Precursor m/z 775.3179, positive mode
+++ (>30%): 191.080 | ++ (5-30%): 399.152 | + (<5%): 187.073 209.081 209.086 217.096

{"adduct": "[2M+Na]+", "neutral_mass": "376.1634", "formula": "C19H24N2O6", "groups": "carboxylic acid, amide, methoxy, benzene ring", "smiles": "COc1ccc(C(CC(=O)O)NC(=O)c2cc(C(C)(C)C)on2)c(OC)c1", "instrument": "Bruker timsTOF Pro 2", "collision_energy": "60 eV", "ccs": "291.1"}
